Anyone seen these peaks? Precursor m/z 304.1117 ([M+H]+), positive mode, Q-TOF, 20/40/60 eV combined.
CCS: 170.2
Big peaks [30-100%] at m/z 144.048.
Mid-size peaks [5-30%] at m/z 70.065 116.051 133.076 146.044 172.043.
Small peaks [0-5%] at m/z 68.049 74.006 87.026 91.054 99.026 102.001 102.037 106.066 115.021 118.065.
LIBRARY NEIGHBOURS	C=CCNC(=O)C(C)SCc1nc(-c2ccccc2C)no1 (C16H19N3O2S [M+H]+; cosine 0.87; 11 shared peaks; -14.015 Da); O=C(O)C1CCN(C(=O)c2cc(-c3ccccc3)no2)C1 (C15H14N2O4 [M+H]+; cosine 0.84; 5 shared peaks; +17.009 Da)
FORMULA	C15H17N3O2S
FRAGMENTS	144.048 C6H10NOS+; 116.051 C5H10NS+; 70.065 C4H8N+
SMILES	C=CCNC(=O)CSCc1nc(-c2ccccc2C)no1
